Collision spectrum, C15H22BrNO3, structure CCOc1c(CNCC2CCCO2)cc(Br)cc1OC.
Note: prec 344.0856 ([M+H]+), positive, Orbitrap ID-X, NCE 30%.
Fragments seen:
strong (>30%): 136.0519 243.0016
medium (5-30%): 108.0569 134.0726 164.0833 213.9625 214.9704 227.9782
